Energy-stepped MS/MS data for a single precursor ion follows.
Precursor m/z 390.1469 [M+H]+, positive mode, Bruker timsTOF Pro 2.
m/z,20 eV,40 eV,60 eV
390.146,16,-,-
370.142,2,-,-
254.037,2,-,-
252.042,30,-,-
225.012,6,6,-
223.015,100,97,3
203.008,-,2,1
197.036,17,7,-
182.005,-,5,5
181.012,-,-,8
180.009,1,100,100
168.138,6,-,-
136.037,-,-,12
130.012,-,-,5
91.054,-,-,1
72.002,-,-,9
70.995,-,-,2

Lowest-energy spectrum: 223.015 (C7H6F3N2OS+) on top. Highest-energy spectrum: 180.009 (C6H5F3NS+) on top.
Q: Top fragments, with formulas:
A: 252.042 C8H9F3N3OS+; 223.015 C7H6F3N2OS+; 197.036 C6H8F3N2S+; 180.009 C6H5F3NS+
Q: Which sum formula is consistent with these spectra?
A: C17H22F3N3O2S
Q: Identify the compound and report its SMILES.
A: c1(C)csc(C(NC(=O)N2CC3(CCOCC3)C2C2CC2)C(F)(F)F)n1
